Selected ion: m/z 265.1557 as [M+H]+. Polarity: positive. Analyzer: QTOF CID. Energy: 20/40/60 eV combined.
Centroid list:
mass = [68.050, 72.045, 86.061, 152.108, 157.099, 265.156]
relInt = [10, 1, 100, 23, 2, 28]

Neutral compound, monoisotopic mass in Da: 264.1474
Give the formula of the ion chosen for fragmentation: C14H21N2O3+
Which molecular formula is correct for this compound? C14H20N2O3
Can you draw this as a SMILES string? C1(C(=O)NCCOc2cccc(C)c2)CC(O)CN1
